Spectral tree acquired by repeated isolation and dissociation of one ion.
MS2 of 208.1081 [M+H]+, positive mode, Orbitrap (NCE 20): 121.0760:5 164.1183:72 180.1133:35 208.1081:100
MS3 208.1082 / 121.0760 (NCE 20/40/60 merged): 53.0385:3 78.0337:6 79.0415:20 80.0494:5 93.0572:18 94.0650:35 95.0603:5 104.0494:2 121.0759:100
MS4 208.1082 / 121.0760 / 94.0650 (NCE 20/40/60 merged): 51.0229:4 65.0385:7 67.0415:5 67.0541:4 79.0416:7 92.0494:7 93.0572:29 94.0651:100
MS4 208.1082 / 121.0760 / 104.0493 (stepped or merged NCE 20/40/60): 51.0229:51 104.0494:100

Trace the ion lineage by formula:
C10H14N3O2+, minus C3H5NO2 gives C7H9N2+, minus CHN gives C6H8N+
C10H14N3O2+, minus C3H5NO2 gives C7H9N2+, minus H3N gives C7H6N+
- Formula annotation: C10H13N3O2
- Chemical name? 4-(piperazin-1-yl)pyridine-2-carboxylic acid
- Translate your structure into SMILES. c1(N2CCNCC2)ccnc(C(=O)O)c1
